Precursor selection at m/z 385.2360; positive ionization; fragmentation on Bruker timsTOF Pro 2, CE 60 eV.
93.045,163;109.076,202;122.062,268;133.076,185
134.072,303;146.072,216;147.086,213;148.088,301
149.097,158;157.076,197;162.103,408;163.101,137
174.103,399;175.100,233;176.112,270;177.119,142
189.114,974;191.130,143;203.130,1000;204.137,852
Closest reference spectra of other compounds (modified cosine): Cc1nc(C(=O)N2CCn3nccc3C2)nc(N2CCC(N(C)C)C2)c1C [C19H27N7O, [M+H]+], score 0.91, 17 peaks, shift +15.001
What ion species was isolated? [M+H]+
What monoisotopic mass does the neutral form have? 384.2274
Molecular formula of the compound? C20H28N6O2
Contained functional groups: amide; tertiary amine; pyrrolidine; pyrimidine
Which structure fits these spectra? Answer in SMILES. Cc1nc(C(=O)N2CCc3c(C)noc3C2)nc(N2CCC(N(C)C)C2)c1C
